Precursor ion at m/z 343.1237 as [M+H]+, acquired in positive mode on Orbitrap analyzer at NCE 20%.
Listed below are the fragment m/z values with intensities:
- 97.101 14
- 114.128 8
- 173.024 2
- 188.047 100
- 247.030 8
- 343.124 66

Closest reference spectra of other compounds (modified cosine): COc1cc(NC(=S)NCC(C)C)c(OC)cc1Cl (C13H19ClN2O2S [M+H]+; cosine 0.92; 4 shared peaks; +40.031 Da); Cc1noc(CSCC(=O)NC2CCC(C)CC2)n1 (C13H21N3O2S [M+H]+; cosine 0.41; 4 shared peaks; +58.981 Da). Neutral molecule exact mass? 342.1169. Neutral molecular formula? C16H23ClN2O2S. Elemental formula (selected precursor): C16H24ClN2O2S+. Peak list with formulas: 247.030 C9H12ClN2O2S+, 188.047 C8H11ClNO2+, 114.128 C7H16N+, 97.101 C7H13+. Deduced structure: COc1cc(NC(=S)NC2CCCCCC2)c(OC)cc1Cl.
